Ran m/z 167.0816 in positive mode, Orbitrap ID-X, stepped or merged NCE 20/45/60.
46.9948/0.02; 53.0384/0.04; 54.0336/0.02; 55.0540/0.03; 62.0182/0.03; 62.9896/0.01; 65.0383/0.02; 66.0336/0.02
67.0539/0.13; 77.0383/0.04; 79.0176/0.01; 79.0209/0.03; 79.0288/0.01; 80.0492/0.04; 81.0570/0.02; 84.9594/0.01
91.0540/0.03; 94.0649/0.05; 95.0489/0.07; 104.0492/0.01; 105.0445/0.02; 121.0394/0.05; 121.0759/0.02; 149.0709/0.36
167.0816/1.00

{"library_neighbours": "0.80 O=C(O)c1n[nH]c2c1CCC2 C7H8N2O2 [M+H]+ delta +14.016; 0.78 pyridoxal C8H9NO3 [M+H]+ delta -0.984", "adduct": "[M+H]+", "neutral_mass": "166.0742", "candidate_formulas": "C8H10N2O2 (+0.6 ppm)", "formula": "C8H10N2O2", "groups": "carboxylic acid, pyrazole", "smiles": "O=C(O)c1n[nH]c2c1CCCC2"}
